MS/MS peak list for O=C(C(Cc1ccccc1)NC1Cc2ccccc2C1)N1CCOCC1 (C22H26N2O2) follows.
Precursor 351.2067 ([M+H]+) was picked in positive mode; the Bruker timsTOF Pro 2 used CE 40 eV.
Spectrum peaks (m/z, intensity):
**high (above 30% of base peak)** 117.0703, 120.0812, 236.1442
**mid (5-30%)** 115.0548
**low (below 5%)** 88.0760, 91.0546, 103.0544
